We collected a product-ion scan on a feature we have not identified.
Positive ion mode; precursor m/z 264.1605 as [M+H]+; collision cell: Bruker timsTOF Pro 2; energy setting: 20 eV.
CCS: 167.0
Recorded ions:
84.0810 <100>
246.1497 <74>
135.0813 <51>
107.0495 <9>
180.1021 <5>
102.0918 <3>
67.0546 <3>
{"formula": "C15H21NO3", "smiles": "C(=O)(Cc1ccc(OCC)cc1)NCC1(O)CCC1", "name": "2-(4-ethoxyphenyl)-N-[(1-hydroxycyclobutyl)methyl]acetamide"}
